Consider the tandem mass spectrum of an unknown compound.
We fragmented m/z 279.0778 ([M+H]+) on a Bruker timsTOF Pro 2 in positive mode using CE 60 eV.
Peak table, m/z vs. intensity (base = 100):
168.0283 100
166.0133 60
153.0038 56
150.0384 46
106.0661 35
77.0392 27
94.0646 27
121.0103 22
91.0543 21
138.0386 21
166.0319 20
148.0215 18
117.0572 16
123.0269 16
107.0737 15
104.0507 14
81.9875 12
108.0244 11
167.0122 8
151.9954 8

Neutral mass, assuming [M+H]+: 279.0778 - 1.0073 = 278.0705 Da.
Of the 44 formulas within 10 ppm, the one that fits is C11H13F3N2OS (+1.6 ppm, RDBE 5).
Taking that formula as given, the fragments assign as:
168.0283 C8H7FNS+, loss of C3H7F2NO
166.0319 C8H8NOS+, loss of C3H6F3N
148.0215 C8H6NS+, loss of C3H8F3NO
121.0103 C7H5S+, loss of C4H9F3N2O
91.0543 C7H7+, loss of C4H7F3N2OS
Proposed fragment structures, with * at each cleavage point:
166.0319 *Sc1cc(C)ccc1NC(*)=O
121.0103 *Sc1cc(C)ccc1*
91.0543 *c1ccc(C)cc1*
This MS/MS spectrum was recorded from CNCC(=O)Nc1ccc(C)cc1SC(F)(F)F, which has the formula C11H13F3N2OS.
